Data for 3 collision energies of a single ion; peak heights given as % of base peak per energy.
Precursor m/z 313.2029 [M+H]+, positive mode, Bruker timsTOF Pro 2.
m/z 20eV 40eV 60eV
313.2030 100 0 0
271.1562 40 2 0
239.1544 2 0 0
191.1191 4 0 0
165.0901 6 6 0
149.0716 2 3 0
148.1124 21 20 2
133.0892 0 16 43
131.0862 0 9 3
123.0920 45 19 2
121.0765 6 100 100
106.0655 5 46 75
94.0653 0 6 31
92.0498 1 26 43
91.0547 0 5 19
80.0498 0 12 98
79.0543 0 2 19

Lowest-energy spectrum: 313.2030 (C18H25N4O+) on top. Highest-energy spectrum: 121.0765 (C7H9N2+) on top.
fragments: 271.1562 C15H19N4O+; 148.1124 C10H14N+; 133.0892 C9H11N+; 123.0920 C7H11N2+; 121.0765 C7H9N2+; 106.0655 C7H8N+; 94.0653 C6H8N+; 92.0498 C6H6N+
formula: C18H24N4O
smiles: CC(C)Nc1cccc(CNC(=O)N(C)Cc2ccncc2)c1
